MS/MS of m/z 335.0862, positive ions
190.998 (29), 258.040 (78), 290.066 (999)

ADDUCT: [M+H]+
CANDIDATE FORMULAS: C9H23N2O5PS2 (+1.0 ppm), C13H16F2N2O4S (-2.9 ppm), C19H14N2O2S (+4.0 ppm), C12H15FN2O8 (-6.9 ppm); 98 CHNOPSFCl formulas within 10 ppm
FORMULA: C13H16F2N2O4S
PRECURSOR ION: C13H17F2N2O4S+
FRAGMENTS: 290.066 C12H14F2NO3S+; 258.040 C11H10F2NO2S+
NAME: (2S,4S)-1-(2,5-difluoro-4-methylbenzenesulfonyl)-4-methoxypyrrolidine-2-carboxamide
SMILES: COC1CC(C(N)=O)N(S(=O)(=O)c2cc(F)c(C)cc2F)C1
INSTRUMENT: Bruker timsTOF Pro 2
COLLISION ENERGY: 20 eV
CCS: 167.7
